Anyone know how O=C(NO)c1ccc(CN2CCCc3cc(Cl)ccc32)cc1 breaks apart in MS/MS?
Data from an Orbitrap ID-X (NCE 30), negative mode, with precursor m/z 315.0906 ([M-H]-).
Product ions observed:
major [above 30% of base peak]:
57.993 [CNO2-]; 149.048; 315.089 [C17H16ClN2O2-]
minor [below 5%]:
166.042 [C9H9ClN-]
